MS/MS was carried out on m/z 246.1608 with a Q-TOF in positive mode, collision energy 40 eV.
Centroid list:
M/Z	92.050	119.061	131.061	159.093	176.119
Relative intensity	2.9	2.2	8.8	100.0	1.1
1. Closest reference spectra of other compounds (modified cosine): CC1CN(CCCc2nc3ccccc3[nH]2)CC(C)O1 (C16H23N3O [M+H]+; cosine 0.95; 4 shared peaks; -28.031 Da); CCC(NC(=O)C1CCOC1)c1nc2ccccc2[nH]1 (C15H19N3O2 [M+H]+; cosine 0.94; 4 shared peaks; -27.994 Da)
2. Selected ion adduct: [M+H]+
3. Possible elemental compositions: C11H20FN3O2 (-1.8 ppm), C14H19N3O (+2.9 ppm), C12H24NO2P (-3.8 ppm), C13H24ClNO (-4.6 ppm), C7H16FN9 (+9.2 ppm); 6 CHNOPSFCl formulas within 10 ppm
4. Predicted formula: C14H19N3O
5. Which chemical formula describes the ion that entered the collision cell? C14H20N3O+
6. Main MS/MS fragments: 159.093 C10H11N2+; 131.061 C8H7N2+
7. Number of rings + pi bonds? 7
8. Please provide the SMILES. CCCC(=O)NCCCc1nc2ccccc2[nH]1
